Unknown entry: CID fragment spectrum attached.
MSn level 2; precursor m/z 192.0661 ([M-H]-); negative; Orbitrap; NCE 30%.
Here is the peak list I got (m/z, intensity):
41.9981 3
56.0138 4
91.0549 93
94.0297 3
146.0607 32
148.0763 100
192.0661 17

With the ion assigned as [M-H]-, the free molecule has mass 192.0661 + 1.0073 = 193.0734.
Candidates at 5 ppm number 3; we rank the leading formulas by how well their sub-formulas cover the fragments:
C10H11NO3 -2.7 ppm, 100%
C8H13F2NS -1.6 ppm, 40%
C5H12ClN5O +1.8 ppm, 3%
m/z 148.0763 unexplained by C8H13F2NS; explained by C10H11NO3 as C9H10NO-.
Most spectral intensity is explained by C10H11NO3; it sits at -2.7 ppm with RDBE 6.
Breaking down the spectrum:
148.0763 C9H10NO-, loss of carbon dioxide (CO2)
146.0607 C9H8NO-, loss of formic acid (or H2O + CO) (CH2O2)
91.0549 C7H7-, loss of C3H3NO3
56.0138 C2H2NO-, loss of C8H8O2
Portions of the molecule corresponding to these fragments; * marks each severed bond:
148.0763 *CNC(=O)c1cccc(C)c1
146.0607 *CNC(=O)c1cccc(C)c1
91.0549 *c1cccc(C)c1
Identification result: 3-Methylhippuric acid (C10H11NO3) with SMILES Cc1cccc(C(=O)NCC(=O)O)c1.
What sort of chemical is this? Organic acids and derivatives / Carboxylic acids and derivatives
